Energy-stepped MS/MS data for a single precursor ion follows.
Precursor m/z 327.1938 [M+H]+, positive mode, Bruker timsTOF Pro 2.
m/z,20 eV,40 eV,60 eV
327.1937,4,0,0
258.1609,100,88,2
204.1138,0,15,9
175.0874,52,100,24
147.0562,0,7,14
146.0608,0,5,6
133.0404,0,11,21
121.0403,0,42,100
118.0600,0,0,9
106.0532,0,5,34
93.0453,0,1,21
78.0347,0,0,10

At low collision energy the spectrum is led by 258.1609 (C15H20N3O+); at high energy, 121.0403 (C6H5N2O+) takes over.
Annotate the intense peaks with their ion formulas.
258.1609 C15H20N3O+; 204.1138 C11H14N3O+; 175.0874 C10H11N2O+; 147.0562 C8H7N2O+; 133.0404 C7H5N2O+; 121.0403 C6H5N2O+; 106.0532 C6H6N2+; 93.0453 C5H5N2+
Which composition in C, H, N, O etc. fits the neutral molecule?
C17H22N6O
Candidate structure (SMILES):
c1cc(NCC2CC2)ncc1C(=O)N1CCCC1Cn1ccnn1
